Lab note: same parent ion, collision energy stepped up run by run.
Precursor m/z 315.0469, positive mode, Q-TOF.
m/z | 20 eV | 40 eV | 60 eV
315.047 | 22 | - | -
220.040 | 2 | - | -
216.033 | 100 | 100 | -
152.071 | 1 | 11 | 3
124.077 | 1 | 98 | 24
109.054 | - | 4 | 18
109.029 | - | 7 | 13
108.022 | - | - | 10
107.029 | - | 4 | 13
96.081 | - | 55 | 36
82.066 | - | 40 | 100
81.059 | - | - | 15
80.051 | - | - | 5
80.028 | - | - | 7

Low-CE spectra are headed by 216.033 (C8H10NO4S+); high-CE spectra are headed by 82.066 (C5H8N+).
Q: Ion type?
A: [M+H]+
Q: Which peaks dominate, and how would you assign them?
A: 216.033 C8H10NO4S+, 109.029 C6H5O2+, 108.022 C6H4O2+, 82.066 C5H8N+, 81.059 C5H7N+
Q: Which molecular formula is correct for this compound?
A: C12H14N2O4S2
Q: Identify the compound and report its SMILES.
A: Cc1oc(S(=O)(=O)N(C)C)cc1C(=O)Nc1ccsc1
Q: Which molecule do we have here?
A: 5-(dimethylsulfamoyl)-2-methyl-N-(thiophen-3-yl)furan-3-carboxamide
